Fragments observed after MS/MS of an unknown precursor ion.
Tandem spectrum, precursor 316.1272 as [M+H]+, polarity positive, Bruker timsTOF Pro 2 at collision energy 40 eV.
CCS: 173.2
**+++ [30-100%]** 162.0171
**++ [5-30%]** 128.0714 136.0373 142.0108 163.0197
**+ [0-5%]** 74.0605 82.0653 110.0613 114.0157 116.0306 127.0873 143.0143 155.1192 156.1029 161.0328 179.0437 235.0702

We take [M+H]+, so the intact neutral weighs 316.1272 - 1.0073 = 315.1199 Da.
Of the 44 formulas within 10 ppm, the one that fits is C14H16F3N3O2 (+1.5 ppm, RDBE 7).
Going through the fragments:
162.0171 C6H3F3NO+, loss of C8H14N2O
155.1192 C8H15N2O+, loss of C6H2F3NO
136.0373 C5H5F3N+, loss of C9H12N2O2
Cleaved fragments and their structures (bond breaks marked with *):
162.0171 *C(=O)c1c[nH]c(C(F)(F)F)c1
155.1192 *N1CC(NC(=O)C2CCC2)C1
136.0373 *c1c[nH]c(C(F)(F)F)c1
The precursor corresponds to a C14H16F3N3O2 species with structure O=C(NC1CN(C(=O)c2c[nH]c(C(F)(F)F)c2)C1)C1CCC1.
